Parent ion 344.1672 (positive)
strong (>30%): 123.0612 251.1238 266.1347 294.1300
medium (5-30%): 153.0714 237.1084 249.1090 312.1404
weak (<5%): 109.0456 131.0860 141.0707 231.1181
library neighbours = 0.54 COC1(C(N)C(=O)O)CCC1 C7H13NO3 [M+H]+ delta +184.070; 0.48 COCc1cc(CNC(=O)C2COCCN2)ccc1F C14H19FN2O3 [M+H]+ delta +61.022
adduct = [M+H]+
formula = C20H22FNO3
fragments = 312.1404 C19H19FNO2+; 294.1300 C19H17FNO+; 266.1347 C18H17FN+; 153.0714 C9H10FO+; 141.0707 C8H10FO+; 123.0612 C8H8F+; 109.0456 C7H6F+
neutral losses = CH4O (methanol) to 312.1404
diagnostic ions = 109.0456 = fluorobenzyl
smiles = COCc1cc(CNC(=O)C2(O)CCc3ccccc3C2)ccc1F
instrument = Bruker timsTOF Pro 2
collision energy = 20 eV
